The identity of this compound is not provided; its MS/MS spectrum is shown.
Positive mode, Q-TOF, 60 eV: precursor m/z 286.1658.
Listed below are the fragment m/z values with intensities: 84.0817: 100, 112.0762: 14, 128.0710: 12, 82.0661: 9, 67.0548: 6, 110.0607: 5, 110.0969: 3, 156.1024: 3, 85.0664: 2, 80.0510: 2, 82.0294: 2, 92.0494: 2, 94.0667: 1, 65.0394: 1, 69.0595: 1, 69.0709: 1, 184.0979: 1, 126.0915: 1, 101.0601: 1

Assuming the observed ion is [M+H]+, M is 286.1658 - 1.0073 = 285.1585 Da.
Considering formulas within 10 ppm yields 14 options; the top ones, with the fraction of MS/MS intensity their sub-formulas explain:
C14H23NO5 +3.2 ppm, 30%
C12H20FN5O2 -5.5 ppm, 31%
C13H24N3O2P -7.3 ppm, 30%
Candidate C14H23NO5 preferred (+3.2 ppm, RDBE 4); candidates such as C12H20FN5O2 achieve the same coverage only with more heteroatom kinds.
Annotated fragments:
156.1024 C8H14NO2+, loss of C6H10O3
128.0710 C6H10NO2+, loss of C8H14O3
112.0762 C6H10NO+, loss of C8H14O4
110.0969 C7H12N+, loss of C7H12O5
110.0607 C6H8NO+, loss of C8H16O4
84.0817 C5H10N+, loss of C9H14O5; tetrahydropyridinium (piperidine type)
82.0661 C5H8N+, loss of C9H16O5
67.0548 C5H7+, loss of C9H17NO5
Interpreted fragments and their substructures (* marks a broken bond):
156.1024 *OCCC(=O)N1CCCC(*)C1
128.0710 *N1CCCC(C(=O)O)C1
84.0817 *C1CCCN(*)C1
82.0661 *C1CCCN(*)C1
Spectrum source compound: O=C(O)C1CCCN(C(=O)CCOCC2CCCO2)C1, C14H23NO5.
